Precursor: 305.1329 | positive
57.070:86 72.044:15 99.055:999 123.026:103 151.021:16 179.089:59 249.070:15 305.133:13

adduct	[M+H]+
formula	C16H20N2O2S
fragments	179.089 C11H15S+, 123.026 C7H7S+, 99.055 C4H7N2O+, 57.070 C4H9+
diagnostic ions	57.070 = butyl cation
smiles	Cc1cc(NC(=O)CSc2ccc(C(C)(C)C)cc2)no1
instrument	Orbitrap ID-X
collision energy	NCE 30
